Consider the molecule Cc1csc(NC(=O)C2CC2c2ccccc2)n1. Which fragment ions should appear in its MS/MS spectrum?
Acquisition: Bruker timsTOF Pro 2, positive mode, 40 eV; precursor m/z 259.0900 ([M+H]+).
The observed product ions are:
strong (>30%): 115.0334 [C4H7N2S+] 117.0709 [C9H9+] 127.0553 [C10H7+]
medium (5-30%): 73.0110 91.0549 [C7H7+] 115.0552 [C9H7+] 145.0658 [C10H9O+]
weak (<5%): 77.0391 [C6H5+] 88.0221 141.0125 [C5H5N2OS+] 144.0576 [C10H8O+] 155.0609
CCS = 163.8
